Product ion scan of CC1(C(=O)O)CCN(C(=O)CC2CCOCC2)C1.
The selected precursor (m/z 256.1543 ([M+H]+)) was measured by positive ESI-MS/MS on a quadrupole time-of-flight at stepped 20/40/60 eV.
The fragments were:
| m/z | rel. int. |
|---|---|
| 79.0543 | 5 |
| 81.0700 | 6 |
| 82.0654 | 6 |
| 83.0494 | 31 |
| 84.0809 | 63 |
| 112.0760 | 24 |
| 127.0758 | 8 |
| 128.0709 | 16 |
| 130.0865 | 100 |
| 156.0653 | 5 |
| 238.1439 | 14 |
| 256.1548 | 99 |
